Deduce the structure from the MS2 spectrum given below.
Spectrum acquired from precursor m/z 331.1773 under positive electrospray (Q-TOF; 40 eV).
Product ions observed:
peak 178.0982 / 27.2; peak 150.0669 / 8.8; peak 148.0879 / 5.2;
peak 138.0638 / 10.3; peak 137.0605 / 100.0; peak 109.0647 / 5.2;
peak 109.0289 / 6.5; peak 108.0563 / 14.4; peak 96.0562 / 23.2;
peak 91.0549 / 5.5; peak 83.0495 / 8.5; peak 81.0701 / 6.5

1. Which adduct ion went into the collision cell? [M+H]+
2. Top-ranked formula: C17H22N4O3
3. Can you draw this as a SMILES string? CCCc1occc1C(=O)NC1CCOCC1Nc1ccncn1
